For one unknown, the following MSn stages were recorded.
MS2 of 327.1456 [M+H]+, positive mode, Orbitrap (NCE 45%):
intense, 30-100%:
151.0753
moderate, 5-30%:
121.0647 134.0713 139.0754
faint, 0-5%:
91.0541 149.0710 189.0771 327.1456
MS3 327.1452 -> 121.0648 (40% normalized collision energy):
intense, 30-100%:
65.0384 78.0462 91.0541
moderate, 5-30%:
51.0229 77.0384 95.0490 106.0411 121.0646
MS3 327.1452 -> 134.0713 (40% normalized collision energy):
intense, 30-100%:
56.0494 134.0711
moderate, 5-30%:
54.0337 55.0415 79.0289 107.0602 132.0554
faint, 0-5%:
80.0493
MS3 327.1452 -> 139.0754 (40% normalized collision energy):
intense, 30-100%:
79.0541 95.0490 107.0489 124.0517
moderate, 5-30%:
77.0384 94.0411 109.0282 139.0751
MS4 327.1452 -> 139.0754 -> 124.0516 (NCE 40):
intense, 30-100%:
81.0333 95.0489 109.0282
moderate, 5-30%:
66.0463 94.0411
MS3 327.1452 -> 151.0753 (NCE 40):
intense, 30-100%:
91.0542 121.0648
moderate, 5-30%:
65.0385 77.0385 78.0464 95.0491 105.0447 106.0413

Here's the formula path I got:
C17H19N4O3+ -(C9H10N4O2)-> C8H9O+
C17H19N4O3+ -(C10H11NO3)-> C7H8N3+
C17H19N4O3+ -(C9H8N4O)-> C8H11O2+ -(CH3)-> C7H8O2+
C17H19N4O3+ -(C8H8N4O)-> C9H11O2+
1. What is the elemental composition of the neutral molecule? C17H18N4O3
2. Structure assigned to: N-[(2,4-dimethoxyphenyl)methyl]-2-methylimidazo[1,2-b]pyridazine-6-carboxamide
3. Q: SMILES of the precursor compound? COc1ccc(CNC(=O)c2ccc3nc(C)cn3n2)c(OC)c1
